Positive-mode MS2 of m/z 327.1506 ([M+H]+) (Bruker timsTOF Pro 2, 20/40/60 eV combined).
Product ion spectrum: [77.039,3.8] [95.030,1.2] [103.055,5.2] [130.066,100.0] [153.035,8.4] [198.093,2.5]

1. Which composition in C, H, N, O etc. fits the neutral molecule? C19H19FN2O2
2. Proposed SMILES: CCN(Cc1ccc2[nH]ccc2c1)C(=O)c1cc(F)ccc1OC
3. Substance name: N-ethyl-5-fluoro-N-[(1H-indol-5-yl)methyl]-2-methoxybenzamide
